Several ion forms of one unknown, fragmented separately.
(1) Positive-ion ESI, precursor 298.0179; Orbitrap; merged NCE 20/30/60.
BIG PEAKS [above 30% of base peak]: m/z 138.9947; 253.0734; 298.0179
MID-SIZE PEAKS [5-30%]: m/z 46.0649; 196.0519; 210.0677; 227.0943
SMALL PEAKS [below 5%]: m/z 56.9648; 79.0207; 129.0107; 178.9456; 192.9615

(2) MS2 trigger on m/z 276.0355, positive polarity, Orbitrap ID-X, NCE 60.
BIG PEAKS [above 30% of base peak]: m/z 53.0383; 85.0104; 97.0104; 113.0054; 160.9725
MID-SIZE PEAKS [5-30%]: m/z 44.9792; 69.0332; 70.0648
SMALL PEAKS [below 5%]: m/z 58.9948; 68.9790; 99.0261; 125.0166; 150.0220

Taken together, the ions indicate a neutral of 275.0287 from 298.0179 as [M+Na]+, 275.0282 from 276.0355 as [M+H]+.
1. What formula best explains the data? C10H13NO4S2
2. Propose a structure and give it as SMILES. Cc1ccc(S(=O)(=O)N2CCCC2C(=O)O)s1
